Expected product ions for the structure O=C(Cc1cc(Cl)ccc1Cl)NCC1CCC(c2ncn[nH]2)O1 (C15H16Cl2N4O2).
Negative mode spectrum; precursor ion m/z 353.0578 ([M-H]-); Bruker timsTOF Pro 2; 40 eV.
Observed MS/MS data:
above 30% of base peak: 108.0567	167.0937. 5-30%: 158.9774	184.9564.
